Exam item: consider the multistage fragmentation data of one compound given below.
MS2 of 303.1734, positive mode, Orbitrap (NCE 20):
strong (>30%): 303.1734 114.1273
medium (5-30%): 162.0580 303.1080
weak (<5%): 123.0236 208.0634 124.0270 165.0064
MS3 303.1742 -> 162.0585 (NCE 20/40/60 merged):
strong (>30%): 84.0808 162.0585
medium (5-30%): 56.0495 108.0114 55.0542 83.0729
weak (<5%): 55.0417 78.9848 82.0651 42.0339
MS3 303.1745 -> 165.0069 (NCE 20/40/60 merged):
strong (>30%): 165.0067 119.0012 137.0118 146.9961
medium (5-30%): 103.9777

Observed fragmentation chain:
C14H27N2O3S+ -(C8H15NO)-> C6H12NO2S+
Adduct: [M+H]+
Formula: C14H26N2O3S
Smiles: CC1CC(C)CN(C(=O)C2CCCN(S(C)(=O)=O)C2)C1
